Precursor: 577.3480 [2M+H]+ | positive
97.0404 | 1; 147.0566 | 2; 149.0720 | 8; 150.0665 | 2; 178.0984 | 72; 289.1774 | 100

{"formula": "C14H20N6O", "fragments": "289.1774 C14H21N6O+; 178.0984 C9H12N3O+; 149.0720 C8H9N2O+", "groups": "tertiary amine; pyrrolidine", "smiles": "C(c1nnc(C)n1CC)N1CCCC1c1ccc(O)nn1", "name": "6-{1-[(4-ethyl-5-methyl-4H-1,2,4-triazol-3-yl)methyl]pyrrolidin-2-yl}pyridazin-3-ol", "instrument": "Bruker timsTOF Pro 2", "collision_energy": "stepped 20/40/60 eV", "ccs": "224.9"}
